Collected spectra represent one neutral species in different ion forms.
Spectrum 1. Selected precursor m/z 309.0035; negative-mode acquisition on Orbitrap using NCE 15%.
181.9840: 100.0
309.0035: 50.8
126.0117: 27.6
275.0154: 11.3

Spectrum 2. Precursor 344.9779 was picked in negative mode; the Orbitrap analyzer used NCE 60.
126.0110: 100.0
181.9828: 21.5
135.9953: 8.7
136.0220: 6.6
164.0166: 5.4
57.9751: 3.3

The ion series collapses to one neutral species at 310.0108 from 309.0035 as [M-H]-, 310.0085 from 344.9779 as [M+Cl]-.
Formula: C14H12Cl2N2S
Fragments: from the [M-H]- precursor, 181.9840 C8H5ClNS-, 126.0117 C6H5ClN-
Smiles: S=C(NCc1cccc(Cl)c1)Nc1ccc(Cl)cc1
